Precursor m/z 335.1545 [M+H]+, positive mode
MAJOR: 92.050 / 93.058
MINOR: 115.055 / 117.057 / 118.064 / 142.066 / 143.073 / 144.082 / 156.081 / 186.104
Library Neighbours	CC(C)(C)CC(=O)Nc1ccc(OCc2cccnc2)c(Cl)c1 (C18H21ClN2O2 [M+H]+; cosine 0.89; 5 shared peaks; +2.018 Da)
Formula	C16H22N4O2S
Precursor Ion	C16H23N4O2S+
Fragments	93.058 C6H7N+; 92.050 C6H6N+
Groups	sulfonamide; pyridine; pyrazole
Name	N-cyclopropyl-N-ethyl-3,5-dimethyl-1-[(pyridin-3-yl)methyl]-1H-pyrazole-4-sulfonamide
Smiles	CCN(C1CC1)S(=O)(=O)c1c(C)nn(Cc2cccnc2)c1C
Instrument	Bruker timsTOF Pro 2
Collision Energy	60 eV
Ccs	187.3
